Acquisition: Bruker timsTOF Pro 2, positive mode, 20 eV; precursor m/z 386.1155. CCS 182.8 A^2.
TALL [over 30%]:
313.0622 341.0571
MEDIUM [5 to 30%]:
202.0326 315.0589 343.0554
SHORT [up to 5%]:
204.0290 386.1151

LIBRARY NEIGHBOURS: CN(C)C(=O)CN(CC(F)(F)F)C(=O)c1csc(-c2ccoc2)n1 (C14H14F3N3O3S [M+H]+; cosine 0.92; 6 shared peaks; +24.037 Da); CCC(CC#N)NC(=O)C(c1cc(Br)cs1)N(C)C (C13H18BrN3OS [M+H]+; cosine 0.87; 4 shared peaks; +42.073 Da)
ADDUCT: [M+H]+
CANDIDATE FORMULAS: C18H21ClFNO5 (-2.6 ppm), C17H18F3N3O2S (+2.7 ppm), C10H23Cl2F2N5O4 (-3.4 ppm), C11H20FN5O7S (+3.8 ppm), C15H18F2N5O3P (-8.6 ppm); 139 CHNOPSFCl formulas within 10 ppm
FORMULA: C17H18F3N3O2S
FRAGMENTS: 341.0571 C15H12F3N2O2S+, 313.0622 C14H12F3N2OS+, 202.0326 C11H8NOS+
NEUTRAL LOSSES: C2H7N (dimethylamine or ethylamine) to 341.0571
SMILES: Cc1ccc(-c2nc(C(=O)N(CC(=O)N(C)C)CC(F)(F)F)cs2)cc1
